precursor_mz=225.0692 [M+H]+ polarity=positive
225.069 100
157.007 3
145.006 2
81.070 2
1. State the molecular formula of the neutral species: C10H12N2O2S
2. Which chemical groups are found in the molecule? carboxylic acid, piperidine, pyrrolidine, thiazole
3. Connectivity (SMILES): O=C(O)c1cnc(N2CC3CCC2C3)s1
4. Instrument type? Orbitrap ID-X
5. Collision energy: 20% (normalized)
